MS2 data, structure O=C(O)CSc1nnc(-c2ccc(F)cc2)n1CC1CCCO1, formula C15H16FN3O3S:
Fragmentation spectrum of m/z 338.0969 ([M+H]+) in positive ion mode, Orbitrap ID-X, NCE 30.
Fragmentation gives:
43.0178 420
55.0541 20
57.0697 202
67.0540 397
85.0645 999
208.0337 78
226.0444 23
234.9751 27
236.0286 104
254.0392 133
338.0964 505
